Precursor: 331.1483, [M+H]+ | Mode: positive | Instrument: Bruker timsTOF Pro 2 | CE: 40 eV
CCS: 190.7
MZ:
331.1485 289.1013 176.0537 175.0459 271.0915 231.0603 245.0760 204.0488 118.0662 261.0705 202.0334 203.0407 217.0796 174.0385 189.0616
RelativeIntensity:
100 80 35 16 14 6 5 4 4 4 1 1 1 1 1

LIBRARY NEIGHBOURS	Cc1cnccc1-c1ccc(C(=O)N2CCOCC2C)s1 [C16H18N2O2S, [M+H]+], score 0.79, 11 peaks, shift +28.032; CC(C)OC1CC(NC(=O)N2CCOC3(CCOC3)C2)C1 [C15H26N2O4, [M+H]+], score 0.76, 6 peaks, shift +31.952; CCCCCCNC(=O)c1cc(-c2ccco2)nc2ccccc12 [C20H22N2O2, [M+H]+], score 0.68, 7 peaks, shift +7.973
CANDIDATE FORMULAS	C13H25F2O5P (+0.8 ppm), C9H23ClN6O5 (-2.5 ppm), C18H22N2O2S (+2.5 ppm), C11H27N2O5PS (+9.7 ppm); 60 CHNOPSFCl formulas within 10 ppm
FORMULA	C18H22N2O2S
FRAGMENTS	289.1013 C15H17N2O2S+; 271.0915 C15H15N2OS+; 261.0705 C13H13N2O2S+; 245.0760 C13H13N2OS+; 231.0603 C12H11N2OS+; 204.0488 C11H10NOS+; 176.0537 C10H10NS+; 175.0459 C10H9NS+
RDBE	9
GROUPS	amide; pyridine; pyrrolidine; thiophene
SMILES	n1ccc(-c2ccc(C(=O)N3CCC(OC(C)C)C3)s2)c(C)c1
